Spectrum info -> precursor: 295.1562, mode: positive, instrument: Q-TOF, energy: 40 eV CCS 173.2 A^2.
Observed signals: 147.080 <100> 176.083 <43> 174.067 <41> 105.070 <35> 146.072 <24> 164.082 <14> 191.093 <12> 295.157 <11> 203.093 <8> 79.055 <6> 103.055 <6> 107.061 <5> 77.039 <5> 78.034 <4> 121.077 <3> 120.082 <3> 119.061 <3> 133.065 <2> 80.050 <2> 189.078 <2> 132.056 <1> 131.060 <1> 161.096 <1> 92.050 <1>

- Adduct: [M+H]+
- What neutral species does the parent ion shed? C7H8 (toluene) to 203.093
- State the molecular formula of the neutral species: C17H18N4O
- Substructures: amide; benzene ring; pyridine; pyrazole
- Which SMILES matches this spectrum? n1cc(C(=O)NCCc2ccccc2)cc2c(C)nn(C)c12
